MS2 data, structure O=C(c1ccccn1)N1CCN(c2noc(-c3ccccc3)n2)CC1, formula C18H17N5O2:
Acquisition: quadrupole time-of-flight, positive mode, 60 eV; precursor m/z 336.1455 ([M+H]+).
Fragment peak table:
- s (>30%): 78.0342
- m (5-30%): 105.0455 105.0340 77.0391
- w (<5%): 106.0294 84.0685 83.0608
CCS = 175.2
